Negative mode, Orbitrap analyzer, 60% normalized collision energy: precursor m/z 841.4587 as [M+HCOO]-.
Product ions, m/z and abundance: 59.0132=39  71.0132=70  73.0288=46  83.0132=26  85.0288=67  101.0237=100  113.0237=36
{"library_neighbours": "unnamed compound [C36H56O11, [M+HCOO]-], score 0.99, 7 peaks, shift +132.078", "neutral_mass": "796.4609", "formula": "C42H68O14", "np_class": "Terpenoids; Triterpenoids", "smiles": "CC1(C)CCC2(C(=O)OC3OC(CO)C(O)C(O)C3O)C(O)CC3(C)C(=CCC4C5(C)CCC(OC6OC(CO)C(O)C(O)C6O)C(C)(C)C5CCC43C)C2C1", "name": "Eclalbasaponin I", "main_family": "Asteraceae"}
